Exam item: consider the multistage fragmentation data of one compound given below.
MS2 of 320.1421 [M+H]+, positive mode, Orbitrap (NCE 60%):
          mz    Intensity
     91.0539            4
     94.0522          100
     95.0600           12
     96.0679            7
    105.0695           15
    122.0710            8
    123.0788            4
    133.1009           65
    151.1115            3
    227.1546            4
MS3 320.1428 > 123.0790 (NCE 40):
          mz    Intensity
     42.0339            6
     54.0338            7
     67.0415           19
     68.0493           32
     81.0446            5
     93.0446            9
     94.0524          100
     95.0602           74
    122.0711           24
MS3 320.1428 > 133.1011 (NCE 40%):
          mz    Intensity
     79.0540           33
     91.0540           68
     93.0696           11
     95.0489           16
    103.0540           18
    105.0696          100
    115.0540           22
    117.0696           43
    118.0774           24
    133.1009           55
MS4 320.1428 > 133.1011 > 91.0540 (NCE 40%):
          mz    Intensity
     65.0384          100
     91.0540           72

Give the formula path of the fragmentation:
C16H22N3O2S+ -(C10H13O2S)-> C6H9N3+
C16H22N3O2S+ -(C6H9N3O2S)-> C10H13+ -(C3H6)-> C7H7+
formula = C16H21N3O2S
smiles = Cc1cc(C)c(C)c(S(=O)(=O)N2CCc3nc[nH]c3C2)c1C
name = 5-(2,3,5,6-TETRAMETHYLBENZENESULFONYL)-1H,4H,5H,6H,7H-IMIDAZO[4,5-C]PYRIDINE
